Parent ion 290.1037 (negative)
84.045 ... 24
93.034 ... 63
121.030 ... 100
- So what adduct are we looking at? [M-H]-
- Formula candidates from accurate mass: C15H17NO5 (+1.0 ppm), C12H18FNO6 (-2.9 ppm), C10H17F4NO4 (+5.5 ppm), C9H19F2NO7 (-6.8 ppm); 27 CHNOPSFCl formulas within 10 ppm
- What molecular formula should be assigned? C15H17NO5
- Annotate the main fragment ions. 121.030 C7H5O2-; 93.034 C6H5O-; 84.045 C4H6NO-
- Loss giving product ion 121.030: C8H11NO3
- State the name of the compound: 1-{[2-(2,3-dihydro-1,4-benzodioxin-6-yl)ethyl]carbamoyl}cyclopropane-1-carboxylic acid
- Tentative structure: O=C(O)C1(C(=O)NCCc2ccc3c(c2)OCCO3)CC1
- MS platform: Bruker timsTOF Pro 2
- Collision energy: 60 eV
- Collision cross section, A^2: 173.7
